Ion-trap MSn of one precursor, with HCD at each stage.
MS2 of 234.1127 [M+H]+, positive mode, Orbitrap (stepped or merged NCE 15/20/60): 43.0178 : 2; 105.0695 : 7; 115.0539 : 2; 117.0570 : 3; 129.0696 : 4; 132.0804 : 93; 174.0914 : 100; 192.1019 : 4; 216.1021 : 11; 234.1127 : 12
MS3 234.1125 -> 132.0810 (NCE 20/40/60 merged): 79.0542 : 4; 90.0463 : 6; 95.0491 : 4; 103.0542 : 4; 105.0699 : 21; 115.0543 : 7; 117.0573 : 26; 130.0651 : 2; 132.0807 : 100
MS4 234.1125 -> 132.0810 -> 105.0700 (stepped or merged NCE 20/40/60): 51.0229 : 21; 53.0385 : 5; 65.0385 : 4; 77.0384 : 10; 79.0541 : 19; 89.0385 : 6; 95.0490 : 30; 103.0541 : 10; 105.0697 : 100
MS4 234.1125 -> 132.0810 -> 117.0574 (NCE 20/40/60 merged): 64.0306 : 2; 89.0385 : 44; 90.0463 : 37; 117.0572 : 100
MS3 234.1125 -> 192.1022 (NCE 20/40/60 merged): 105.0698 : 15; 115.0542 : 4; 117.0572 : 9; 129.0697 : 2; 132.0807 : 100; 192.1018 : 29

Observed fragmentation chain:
C13H16NO3+ -(C4H6O3)-> C9H10N+ -(CHN)-> C8H9+
C13H16NO3+ -(C4H6O3)-> C9H10N+ -(CH3)-> C8H7N+
C13H16NO3+ -(C2H2O)-> C11H14NO2+
Composition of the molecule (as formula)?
C13H15NO3
Molecular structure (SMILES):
C(C(=O)O)C1c2ccccc2CCN1C(C)=O
